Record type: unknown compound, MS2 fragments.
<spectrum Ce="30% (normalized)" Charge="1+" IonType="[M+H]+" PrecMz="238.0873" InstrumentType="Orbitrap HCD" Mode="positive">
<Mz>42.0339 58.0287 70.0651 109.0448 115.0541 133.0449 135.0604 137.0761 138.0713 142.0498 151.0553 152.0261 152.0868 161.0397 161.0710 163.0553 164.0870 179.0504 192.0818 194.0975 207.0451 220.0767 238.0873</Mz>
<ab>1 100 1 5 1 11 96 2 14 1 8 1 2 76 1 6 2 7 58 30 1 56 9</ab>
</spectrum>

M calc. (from [M+H]+): 238.0873 - 1.0073 = 237.0800 Da
Within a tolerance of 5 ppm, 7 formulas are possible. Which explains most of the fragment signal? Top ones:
C12H12FNO3 -0.4 ppm, 100%
C10H14F3NS +0.5 ppm, 6%
C7H13ClFN5O +3.2 ppm, 23%
C6H13FN5O2P +3.9 ppm, 69%
C15H11NO2 +4.4 ppm, 22%
m/z 142.0498 -> C6H8NO3+ (from C12H12FNO3); no match within C6H13FN5O2P.
Going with C12H12FNO3 here - most fragments fit it, -0.4 ppm off, RDBE 7.
Annotated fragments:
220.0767 C12H11FNO2+, loss of water (H2O)
194.0975 C11H13FNO+, loss of carbon dioxide (CO2)
192.0818 C11H11FNO+, loss of formic acid (or H2O + CO) (CH2O2)
161.0397 C10H6FO+, loss of C2H7NO2
151.0553 C9H8FO+, loss of C3H5NO2
138.0713 C8H9FN+, loss of C4H4O3
135.0604 C9H8F+, loss of C3H5NO3
133.0449 C9H6F+, loss of C3H7NO3
58.0287 C2H4NO+, loss of C10H9FO2
Here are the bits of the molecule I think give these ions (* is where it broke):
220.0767 *C(=O)C1CC(=O)N(C)C1c1ccc(F)cc1
194.0975 *C1CC(=O)N(C)C1c1ccc(F)cc1
192.0818 *C1CC(=O)N(C)C1c1ccc(F)cc1
138.0713 *C(c1ccc(F)cc1)N(*)C
Identified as CN1C(=O)CC(C(=O)O)C1c1ccc(F)cc1 (molecular formula C12H12FNO3).
Spatial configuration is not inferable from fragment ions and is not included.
